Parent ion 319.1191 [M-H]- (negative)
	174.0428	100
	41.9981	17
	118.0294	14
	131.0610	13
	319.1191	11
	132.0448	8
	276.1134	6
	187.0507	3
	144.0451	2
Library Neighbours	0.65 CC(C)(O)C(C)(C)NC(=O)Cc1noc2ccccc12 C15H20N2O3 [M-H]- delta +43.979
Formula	C18H16N4O2
Fragments	187.0507 C10H7N2O2-, 174.0428 C9H6N2O2-, 132.0448 C8H6NO-, 131.0610 C8H7N2-, 118.0294 C7H4NO-, 41.9981 CNO-
Diagnostic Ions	41.9981 = cyanate
Rdbe	13
Smiles	Cn1c(CNC(=O)Cc2noc3ccccc23)nc2ccccc21
Instrument	Orbitrap ID-X
Collision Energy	NCE 30
